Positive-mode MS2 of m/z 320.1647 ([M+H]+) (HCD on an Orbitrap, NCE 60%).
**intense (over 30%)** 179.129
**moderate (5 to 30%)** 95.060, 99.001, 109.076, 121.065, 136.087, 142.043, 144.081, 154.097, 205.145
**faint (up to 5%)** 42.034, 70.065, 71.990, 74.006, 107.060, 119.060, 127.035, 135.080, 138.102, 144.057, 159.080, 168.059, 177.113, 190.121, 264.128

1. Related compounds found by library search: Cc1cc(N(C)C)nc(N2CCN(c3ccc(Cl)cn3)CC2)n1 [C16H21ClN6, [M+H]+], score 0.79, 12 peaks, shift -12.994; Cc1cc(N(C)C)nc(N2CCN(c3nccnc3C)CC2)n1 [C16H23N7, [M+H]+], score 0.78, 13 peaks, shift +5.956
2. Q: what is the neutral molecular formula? C14H21N7S
3. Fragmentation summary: 205.145 C11H17N4+, 179.129 C9H15N4+, 142.043 C5H8N3S+
4. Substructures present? piperazine; pyrimidine
5. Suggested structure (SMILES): Cc1cc(N(C)C)nc(N2CCN(c3nnc(C)s3)CC2)n1
